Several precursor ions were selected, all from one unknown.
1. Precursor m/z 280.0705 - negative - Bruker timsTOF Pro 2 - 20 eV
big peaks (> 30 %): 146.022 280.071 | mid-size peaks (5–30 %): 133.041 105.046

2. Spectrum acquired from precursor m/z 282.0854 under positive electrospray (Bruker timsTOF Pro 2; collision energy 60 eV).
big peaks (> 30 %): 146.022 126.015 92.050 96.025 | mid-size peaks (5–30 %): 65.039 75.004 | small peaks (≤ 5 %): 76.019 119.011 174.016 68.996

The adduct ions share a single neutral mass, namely 281.0778 from 280.0705 as [M-H]-, 281.0781 from 282.0854 as [M+H]+.
Neutral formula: C13H10F3N3O. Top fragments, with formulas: from the [M+H]+ precursor, 174.016 C7H3F3NO+; 146.022 C6H3F3N+; 126.015 C6H2F2N+; 76.019 C5H2N+; 68.996 CF3+. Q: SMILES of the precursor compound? O=C(NCc1ccccn1)c1ccc(C(F)(F)F)nc1. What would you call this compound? N-[(pyridin-2-yl)methyl]-6-(trifluoromethyl)pyridine-3-carboxamide.
